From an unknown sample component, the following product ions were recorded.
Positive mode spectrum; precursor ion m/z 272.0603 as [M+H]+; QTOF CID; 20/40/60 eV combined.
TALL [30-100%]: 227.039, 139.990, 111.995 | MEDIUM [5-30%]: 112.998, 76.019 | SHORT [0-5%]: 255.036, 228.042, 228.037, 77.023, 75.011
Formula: C11H11ClFN3O2
Smiles: NC(=O)C1CC(F)CN1C(=O)c1ccc(Cl)cn1
